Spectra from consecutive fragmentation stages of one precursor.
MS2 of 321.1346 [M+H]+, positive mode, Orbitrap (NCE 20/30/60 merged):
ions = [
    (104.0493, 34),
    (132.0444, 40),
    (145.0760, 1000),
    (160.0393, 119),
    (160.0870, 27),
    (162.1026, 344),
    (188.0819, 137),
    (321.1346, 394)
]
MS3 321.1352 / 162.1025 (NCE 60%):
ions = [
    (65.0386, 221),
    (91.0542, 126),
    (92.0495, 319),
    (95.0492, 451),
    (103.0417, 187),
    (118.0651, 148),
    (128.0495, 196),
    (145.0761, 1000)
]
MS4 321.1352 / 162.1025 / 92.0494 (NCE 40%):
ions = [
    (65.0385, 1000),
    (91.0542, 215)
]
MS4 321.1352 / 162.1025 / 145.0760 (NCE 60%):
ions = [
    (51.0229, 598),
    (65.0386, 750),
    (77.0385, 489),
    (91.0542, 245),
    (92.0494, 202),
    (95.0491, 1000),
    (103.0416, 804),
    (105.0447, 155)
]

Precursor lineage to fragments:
C18H17N4O2+, minus C9H5NO2 gives C9H12N3+, minus C3H6N2 gives C6H6N+
C18H17N4O2+, minus C9H5NO2 gives C9H12N3+, minus H3N gives C9H9N2+
{"formula": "C18H16N4O2", "smiles": "Cn1c(CNC(=O)Cc2noc3ccccc23)nc2ccccc21"}
